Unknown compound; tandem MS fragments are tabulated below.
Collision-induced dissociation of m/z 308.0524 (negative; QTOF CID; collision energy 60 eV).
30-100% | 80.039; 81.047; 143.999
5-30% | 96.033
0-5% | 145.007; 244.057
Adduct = [M-H]-
Neutral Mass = 309.0595
Precursor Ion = C10H12F2N3O4S-
Formula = C10H13F2N3O4S
Rdbe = 5
Groups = carboxylic acid; sulfonamide; piperidine; pyrazole
Smiles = Cc1[nH]ncc1S(=O)(=O)N1CCC(C(=O)O)C(F)(F)C1
